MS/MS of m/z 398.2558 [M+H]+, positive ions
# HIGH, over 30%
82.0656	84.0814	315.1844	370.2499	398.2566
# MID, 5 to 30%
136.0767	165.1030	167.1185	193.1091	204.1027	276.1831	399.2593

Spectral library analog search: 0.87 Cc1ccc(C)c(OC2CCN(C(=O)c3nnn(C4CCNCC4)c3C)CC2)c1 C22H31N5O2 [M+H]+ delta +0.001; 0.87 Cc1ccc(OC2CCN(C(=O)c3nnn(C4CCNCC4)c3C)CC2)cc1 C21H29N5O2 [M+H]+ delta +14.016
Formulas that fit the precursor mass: C19H32FN5O3 (-1.0 ppm), C22H31N5O2 (+1.9 ppm), C20H30F3N5 (+8.0 ppm); 35 CHNOPSFCl formulas within 10 ppm
Molecular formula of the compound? C22H31N5O2
Major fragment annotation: 276.1831 C14H22N5O+; 204.1027 C12H14NO2+; 193.1091 C9H13N4O+; 84.0814 C5H10N+; 82.0656 C5H8N+
What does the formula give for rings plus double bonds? 10
Substructure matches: amide, secondary amine, benzene ring, piperidine
Structure, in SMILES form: Cc1ccc(OC2CCN(C(=O)c3nnn(C4CCNCC4)c3C)CC2)cc1C
Which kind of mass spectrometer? Bruker timsTOF Pro 2
Energy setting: stepped 20/40/60 eV
CCS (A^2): 220.3
